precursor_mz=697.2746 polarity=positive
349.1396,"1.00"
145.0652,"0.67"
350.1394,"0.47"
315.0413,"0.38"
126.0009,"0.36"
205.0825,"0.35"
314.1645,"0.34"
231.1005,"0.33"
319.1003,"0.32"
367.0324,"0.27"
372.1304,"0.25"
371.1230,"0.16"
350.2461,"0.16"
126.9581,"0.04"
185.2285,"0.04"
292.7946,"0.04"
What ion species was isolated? [2M+H]+
Composition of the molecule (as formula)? C18H16N6O2
Main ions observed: 349.1396 C18H17N6O2+; 205.0825 C8H9N6O+; 145.0652 C10H9O+
What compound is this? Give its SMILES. CC(NC(=O)Nc1cnn(-c2ncccn2)c1)c1cc2ccccc2o1
Instrument: Bruker timsTOF Pro 2
Energy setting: 20/40/60 eV combined
CCS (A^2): 286.2
